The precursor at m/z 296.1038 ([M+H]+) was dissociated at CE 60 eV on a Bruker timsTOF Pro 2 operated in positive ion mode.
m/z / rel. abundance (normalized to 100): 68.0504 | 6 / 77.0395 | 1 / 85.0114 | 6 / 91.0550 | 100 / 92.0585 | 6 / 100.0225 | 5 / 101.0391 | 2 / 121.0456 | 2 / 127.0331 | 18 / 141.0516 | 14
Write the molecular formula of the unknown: C14H15F2N3S
Output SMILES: C1CC1c1nnc(CNC(c2ccccc2)C(F)F)s1
